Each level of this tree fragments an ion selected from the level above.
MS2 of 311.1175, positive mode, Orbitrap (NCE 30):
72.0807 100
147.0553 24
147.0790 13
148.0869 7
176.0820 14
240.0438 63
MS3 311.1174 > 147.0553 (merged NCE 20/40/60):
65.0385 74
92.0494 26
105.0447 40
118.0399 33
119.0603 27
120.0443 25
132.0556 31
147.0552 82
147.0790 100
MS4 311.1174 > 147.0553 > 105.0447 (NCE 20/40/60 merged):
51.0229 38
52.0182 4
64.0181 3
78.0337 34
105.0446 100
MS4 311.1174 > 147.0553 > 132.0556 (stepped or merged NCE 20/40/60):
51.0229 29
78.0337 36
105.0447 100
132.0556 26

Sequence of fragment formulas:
C13H19N4O3S+ -(C5H12N2O2S)-> C8H7N2O+ -(C2H2O)-> C6H5N2+
1. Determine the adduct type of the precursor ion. [M+H]+
2. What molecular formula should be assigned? C13H18N4O3S
3. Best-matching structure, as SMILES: O=S(=O)(NCCn1cc(-c2ccoc2)cn1)N1CCCC1
